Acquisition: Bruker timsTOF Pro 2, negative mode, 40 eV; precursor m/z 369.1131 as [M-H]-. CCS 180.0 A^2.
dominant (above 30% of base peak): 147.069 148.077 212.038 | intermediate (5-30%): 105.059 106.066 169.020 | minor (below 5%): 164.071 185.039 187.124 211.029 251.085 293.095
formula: C16H22N2O6S
smiles: COCC1(C(=O)O)CCCN1S(=O)(=O)c1ccc(C)c(NC(C)=O)c1
